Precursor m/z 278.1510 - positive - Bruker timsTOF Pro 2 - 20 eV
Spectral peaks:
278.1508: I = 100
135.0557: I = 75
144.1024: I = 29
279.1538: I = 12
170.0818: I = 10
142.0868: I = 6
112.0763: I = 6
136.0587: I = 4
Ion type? [M+H]+
Molecular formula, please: C14H19N3O3
Library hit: methyl 1-{[(pyridin-4-yl)methyl]carbamoyl}piperidine-4-carboxylate
Any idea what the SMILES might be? COC(=O)C1CCN(C(=O)NCc2ccncc2)CC1
